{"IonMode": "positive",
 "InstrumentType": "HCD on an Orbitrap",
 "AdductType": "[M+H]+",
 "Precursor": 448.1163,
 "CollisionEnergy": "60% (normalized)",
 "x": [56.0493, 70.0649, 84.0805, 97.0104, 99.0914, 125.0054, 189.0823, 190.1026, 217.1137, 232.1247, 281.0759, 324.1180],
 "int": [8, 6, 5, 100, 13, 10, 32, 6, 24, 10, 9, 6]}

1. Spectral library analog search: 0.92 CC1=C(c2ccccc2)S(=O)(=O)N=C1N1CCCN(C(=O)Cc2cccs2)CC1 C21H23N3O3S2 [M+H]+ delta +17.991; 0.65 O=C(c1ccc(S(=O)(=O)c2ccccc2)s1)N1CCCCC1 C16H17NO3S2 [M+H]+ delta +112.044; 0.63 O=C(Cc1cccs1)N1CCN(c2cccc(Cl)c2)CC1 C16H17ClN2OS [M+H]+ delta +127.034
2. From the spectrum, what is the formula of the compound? C21H22FN3O3S2
3. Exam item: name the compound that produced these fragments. 1-{4-[5-(4-FLUOROPHENYL)-4-METHYL-1,1-DIOXIDO-3-ISOTHIAZOLYL]-1,4-DIAZEPAN-1-YL}-2-(3-THIENYL)ETHANONE
4. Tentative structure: CC1=C(c2ccc(F)cc2)S(=O)(=O)N=C1N1CCCN(C(=O)Cc2ccsc2)CC1
